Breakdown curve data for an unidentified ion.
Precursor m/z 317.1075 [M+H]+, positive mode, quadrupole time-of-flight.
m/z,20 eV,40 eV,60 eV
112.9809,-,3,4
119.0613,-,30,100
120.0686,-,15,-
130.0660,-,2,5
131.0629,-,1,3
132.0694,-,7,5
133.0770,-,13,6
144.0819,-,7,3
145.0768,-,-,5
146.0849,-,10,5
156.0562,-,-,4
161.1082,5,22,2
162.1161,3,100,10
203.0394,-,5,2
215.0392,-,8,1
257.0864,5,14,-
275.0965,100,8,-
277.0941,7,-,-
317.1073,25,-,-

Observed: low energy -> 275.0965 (C13H15N4OS+) base peak; high energy -> 119.0613 (C7H7N2+) base peak.
FRAGMENTS: 275.0965 C13H15N4OS+, 257.0864 C13H13N4S+, 162.1161 C10H14N2+, 161.1082 C10H13N2+, 133.0770 C8H9N2+, 120.0686 C7H8N2+, 119.0613 C7H7N2+
FORMULA: C15H16N4O2S
SMILES: CC(=O)N1CC(C)CN(C(=O)c2cnsn2)c2ccccc21
